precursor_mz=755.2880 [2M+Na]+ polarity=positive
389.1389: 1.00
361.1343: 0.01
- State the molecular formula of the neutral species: C20H19FN4O2
- For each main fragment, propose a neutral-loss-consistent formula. 389.1389 C20H19FN4NaO2+
- Instrument: Bruker timsTOF Pro 2
- Energy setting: 40 eV
- CCS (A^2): 294.7
